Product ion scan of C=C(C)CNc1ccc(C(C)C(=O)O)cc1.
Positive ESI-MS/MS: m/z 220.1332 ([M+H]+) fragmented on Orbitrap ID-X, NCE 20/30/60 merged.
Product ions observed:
HIGH (>30%) | 120.0807,174.1279,220.1335
MID (5-30%) | 132.0807,133.0881,144.0807,165.0786,178.0865
LOW (<5%) | 55.0541,103.0541,117.0571,118.0646,119.0729,145.0886,147.1042,159.1043,160.0756
